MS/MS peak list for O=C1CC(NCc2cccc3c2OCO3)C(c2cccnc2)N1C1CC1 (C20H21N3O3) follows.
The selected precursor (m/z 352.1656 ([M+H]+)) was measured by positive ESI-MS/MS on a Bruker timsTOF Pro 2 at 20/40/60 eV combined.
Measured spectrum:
77.0395 112
79.0551 61
92.0503 61
94.0657 22
105.0341 44
135.0447 999
149.1077 79
201.1022 24
204.0660 156
271.1086 41
310.1557 28
352.1665 556
Collision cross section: 180.2
